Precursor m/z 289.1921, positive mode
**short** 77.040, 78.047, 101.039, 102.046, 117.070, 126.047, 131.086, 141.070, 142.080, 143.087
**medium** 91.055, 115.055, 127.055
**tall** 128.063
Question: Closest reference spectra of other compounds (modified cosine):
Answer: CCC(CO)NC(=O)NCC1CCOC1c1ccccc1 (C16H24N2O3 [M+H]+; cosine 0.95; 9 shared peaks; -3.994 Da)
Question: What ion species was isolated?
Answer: [M+H]+
Question: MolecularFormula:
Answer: C17H24N2O2
Question: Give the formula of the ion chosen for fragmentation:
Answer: C17H25N2O2+
Question: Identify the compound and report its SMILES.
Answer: C1(C)CC1CNC(=O)NCC1CCOC1c1ccccc1
Question: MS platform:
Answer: Bruker timsTOF Pro 2
Question: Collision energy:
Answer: 60 eV
